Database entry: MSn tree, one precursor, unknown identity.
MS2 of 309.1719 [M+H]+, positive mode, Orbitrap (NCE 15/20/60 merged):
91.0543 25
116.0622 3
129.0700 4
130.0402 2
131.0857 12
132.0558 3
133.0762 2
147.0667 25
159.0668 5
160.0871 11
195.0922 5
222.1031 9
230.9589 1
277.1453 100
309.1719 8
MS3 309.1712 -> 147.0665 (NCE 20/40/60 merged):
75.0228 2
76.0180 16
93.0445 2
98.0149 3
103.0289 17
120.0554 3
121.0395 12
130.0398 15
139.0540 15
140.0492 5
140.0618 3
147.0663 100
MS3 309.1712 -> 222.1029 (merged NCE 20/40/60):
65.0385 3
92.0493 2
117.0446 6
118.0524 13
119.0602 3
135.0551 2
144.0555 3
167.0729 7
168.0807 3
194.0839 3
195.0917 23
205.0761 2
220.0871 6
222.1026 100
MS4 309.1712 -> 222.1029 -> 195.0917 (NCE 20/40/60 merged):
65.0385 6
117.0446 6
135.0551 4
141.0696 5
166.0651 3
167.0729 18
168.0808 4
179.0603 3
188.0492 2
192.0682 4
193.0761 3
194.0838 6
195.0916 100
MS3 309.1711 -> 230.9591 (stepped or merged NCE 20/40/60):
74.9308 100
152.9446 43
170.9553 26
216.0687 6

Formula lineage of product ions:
C18H21N4O+ -(C11H14O)-> C7H7N4+
Write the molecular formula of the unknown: C18H20N4O. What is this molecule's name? N-(2-Methoxy-2-phenylbutyl)pyrido[3,4-d]pyrimidin-4-amine. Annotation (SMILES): CCC(CNc1ncnc2cnccc12)(OC)c1ccccc1.
